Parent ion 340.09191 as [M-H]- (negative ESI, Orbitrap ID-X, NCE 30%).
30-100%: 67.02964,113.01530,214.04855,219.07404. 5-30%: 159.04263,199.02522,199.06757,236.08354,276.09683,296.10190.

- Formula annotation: C15H14F3N3O3
- SMILES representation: CN(Cc1ccccc1C(F)(F)F)C(=O)Cn1cc(C(=O)O)cn1
